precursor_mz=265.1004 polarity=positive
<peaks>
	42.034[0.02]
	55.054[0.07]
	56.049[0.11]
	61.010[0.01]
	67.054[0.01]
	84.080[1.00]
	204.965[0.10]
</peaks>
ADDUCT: [M+H]+
FORMULA: C13H16N2O2S
DIAGNOSTIC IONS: 84.080 = tetrahydropyridinium (piperidine type)
GROUPS: methoxy, secondary amine, benzene ring, piperidine, thiazole
SMILES: COc1ccc2nc(OC3CCNCC3)sc2c1
INSTRUMENT: Orbitrap ID-X
COLLISION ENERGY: NCE 20%
